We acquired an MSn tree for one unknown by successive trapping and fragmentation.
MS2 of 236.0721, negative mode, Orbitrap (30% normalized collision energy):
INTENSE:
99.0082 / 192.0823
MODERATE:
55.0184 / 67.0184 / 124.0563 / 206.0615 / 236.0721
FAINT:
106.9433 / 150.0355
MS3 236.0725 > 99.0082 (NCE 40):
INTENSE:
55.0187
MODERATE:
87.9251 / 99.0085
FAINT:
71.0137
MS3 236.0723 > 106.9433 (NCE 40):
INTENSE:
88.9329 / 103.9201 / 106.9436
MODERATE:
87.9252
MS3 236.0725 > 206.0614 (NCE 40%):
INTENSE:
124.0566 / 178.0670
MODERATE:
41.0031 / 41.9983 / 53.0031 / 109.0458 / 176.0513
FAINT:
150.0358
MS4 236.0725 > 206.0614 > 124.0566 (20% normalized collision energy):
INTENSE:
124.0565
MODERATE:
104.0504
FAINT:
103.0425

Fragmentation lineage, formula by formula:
C12H11FNO3- -(C8H8FN)-> C4H3O3-
C12H11FNO3- -(CH2O)-> C11H9FNO2- -(C4H2O2)-> C7H7FN-
ADDUCT	[M-H]-
FORMULA	C12H12FNO3
SMILES	Cc1ccc(N2CC(C(=O)O)CC2=O)cc1F
